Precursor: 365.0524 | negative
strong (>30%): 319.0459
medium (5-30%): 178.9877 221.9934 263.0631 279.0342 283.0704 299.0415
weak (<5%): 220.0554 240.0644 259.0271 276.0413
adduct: [M+HCOO]-
neutral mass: 320.0539
candidate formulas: C13H12ClF3N2O2 (+0.8 ppm), C9H13F4N2O4P (-2.2 ppm), C11H17ClF3O3P (-4.4 ppm), C14H13FN4S2 (-7.4 ppm), C11H14ClFN4O2S (+10.0 ppm); 88 CHNOPSFCl formulas within 10 ppm
formula: C13H12ClF3N2O2
fragments: 319.0459 C13H11ClF3N2O2-; 279.0342 C13H9ClFN2O2-; 221.9934 C8H4ClF3NO-
smiles: NC(=O)C1CCN(C(=O)c2cc(Cl)cc(C(F)(F)F)c2)C1
name: 1-[3-chloro-5-(trifluoromethyl)benzoyl]pyrrolidine-3-carboxamide
instrument: Bruker timsTOF Pro 2
collision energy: stepped 20/40/60 eV
ccs: 177.0
